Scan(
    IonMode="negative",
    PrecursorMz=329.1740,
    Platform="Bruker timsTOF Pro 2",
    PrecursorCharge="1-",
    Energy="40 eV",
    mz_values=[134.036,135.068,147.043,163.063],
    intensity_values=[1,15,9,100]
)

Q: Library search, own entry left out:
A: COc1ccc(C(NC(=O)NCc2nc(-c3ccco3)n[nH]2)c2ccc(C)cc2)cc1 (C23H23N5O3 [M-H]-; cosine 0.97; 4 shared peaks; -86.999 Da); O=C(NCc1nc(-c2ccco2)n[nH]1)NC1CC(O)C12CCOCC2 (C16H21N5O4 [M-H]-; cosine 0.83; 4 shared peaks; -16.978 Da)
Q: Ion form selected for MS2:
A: [M-H]-
Q: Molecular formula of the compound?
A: C16H22N6O2
Q: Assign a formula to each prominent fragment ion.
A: 163.063 C7H7N4O-; 135.068 C6H7N4-
Q: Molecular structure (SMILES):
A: O=C(NCc1nc(-c2ccco2)n[nH]1)NCC1CCN(C2CC2)C1
